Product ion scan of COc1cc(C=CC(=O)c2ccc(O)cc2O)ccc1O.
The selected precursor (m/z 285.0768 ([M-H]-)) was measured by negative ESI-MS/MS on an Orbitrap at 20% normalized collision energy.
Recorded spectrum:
(285.076,100) (135.008,10) (153.019,7) (149.060,6) (270.052,6)
